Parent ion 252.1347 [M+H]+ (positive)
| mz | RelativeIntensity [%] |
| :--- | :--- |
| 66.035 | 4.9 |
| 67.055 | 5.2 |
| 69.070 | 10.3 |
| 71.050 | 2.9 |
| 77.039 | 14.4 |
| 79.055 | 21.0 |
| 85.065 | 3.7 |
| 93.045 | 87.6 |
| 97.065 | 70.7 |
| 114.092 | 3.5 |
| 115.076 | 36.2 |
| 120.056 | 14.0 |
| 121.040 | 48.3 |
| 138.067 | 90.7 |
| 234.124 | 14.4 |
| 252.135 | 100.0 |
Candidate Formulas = C12H17N3O3 (+1.7 ppm), C9H18FN3O4 (-2.8 ppm), C10H22NO4P (-4.9 ppm), C11H22ClNO3 (-5.6 ppm); 9 CHNOPSFCl formulas within 10 ppm
Formula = C12H17N3O3
Fragments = 138.067 C6H8N3O+, 121.040 C6H5N2O+, 115.076 C6H11O2+, 97.065 C6H9O+, 93.045 C5H5N2+
Rdbe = 6
Smiles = Cc1nccnc1C(=O)NC1(CCO)CCOC1
Instrument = Bruker timsTOF Pro 2
Collision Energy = 20/40/60 eV combined
Ccs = 154.1
